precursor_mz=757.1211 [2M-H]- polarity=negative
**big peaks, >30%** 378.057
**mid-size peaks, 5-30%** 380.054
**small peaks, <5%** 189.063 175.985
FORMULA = C14H16F3N3O2S2
PRECURSOR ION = C28H31F6N6O4S4-
RDBE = 7
INSTRUMENT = Bruker timsTOF Pro 2
COLLISION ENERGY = stepped 20/40/60 eV
CCS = 257.9
